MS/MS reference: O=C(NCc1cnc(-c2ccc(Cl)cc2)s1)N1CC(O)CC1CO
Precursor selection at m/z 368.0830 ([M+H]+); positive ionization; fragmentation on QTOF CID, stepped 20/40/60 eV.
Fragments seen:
m/e: 251.0047; 207.9991; 195.9989; 144.0662; 368.0837; 174.0379; 118.0869; 173.0926; 126.0557; 138.0111; 100.0763; 154.9719; 82.0659; 164.0271
rel_int: 999; 591; 588; 559; 407; 123; 123; 108; 69; 56; 51; 35; 33; 28
